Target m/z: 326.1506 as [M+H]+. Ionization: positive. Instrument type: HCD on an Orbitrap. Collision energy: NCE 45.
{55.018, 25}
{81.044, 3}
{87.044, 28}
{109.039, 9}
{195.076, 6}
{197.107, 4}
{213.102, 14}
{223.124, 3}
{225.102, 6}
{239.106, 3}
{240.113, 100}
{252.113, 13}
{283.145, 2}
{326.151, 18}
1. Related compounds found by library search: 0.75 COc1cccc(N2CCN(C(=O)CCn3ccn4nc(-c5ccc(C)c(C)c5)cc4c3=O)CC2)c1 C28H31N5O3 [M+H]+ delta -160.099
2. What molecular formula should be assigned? C18H19N3O3
3. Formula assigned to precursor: C18H20N3O3+
4. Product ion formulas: 240.113 C14H14N3O+, 87.044 C4H7O2+, 55.018 C3H3O+
5. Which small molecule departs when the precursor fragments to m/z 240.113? C4H6O2
6. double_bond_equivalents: 11
7. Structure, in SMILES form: COC(=O)CCn1ccn2nc(-c3ccc(C)c(C)c3)cc2c1=O
